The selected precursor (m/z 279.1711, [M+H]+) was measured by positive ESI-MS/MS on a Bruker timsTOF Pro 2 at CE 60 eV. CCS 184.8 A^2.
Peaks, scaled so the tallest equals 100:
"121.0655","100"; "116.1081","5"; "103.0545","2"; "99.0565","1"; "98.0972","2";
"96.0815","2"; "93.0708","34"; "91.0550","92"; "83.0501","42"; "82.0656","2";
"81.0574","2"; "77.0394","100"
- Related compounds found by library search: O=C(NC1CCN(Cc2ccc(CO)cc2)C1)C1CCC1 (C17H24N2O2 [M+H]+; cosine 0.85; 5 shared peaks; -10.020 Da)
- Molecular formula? C15H22N2O3
- Interpreted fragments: 121.0655 C8H9O+; 91.0550 C7H7+; 77.0394 C6H5+
- Best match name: 4-[3-(2-methylphenoxy)propyl]morpholine-2-carboxamide
- SMILES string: c1(OCCCN2CCOC(C(N)=O)C2)ccccc1C
